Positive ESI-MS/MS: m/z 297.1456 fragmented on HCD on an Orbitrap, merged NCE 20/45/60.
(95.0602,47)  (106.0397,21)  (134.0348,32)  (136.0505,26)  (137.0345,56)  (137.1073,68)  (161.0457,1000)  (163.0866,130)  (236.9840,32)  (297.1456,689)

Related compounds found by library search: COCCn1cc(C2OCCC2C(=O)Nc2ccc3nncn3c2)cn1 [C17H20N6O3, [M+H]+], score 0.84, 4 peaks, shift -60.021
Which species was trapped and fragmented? [M+H]+
How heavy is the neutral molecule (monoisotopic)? 296.1386
Which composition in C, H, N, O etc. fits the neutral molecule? C15H16N6O
What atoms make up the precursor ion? C15H17N6O+
Can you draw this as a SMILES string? Cn1nc2c(c1C(=O)Nc1ccc3ncnn3c1)CCCC2
